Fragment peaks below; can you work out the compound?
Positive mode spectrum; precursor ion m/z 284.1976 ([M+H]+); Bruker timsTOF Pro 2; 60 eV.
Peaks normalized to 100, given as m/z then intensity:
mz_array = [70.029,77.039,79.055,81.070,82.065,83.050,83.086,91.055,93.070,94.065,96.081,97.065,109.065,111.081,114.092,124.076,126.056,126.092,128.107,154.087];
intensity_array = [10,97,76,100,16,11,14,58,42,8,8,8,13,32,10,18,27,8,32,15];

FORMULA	C14H25N3O3
SMILES	CCCNC(=O)CCNC(=O)N1CCC2(CCOC2)C1
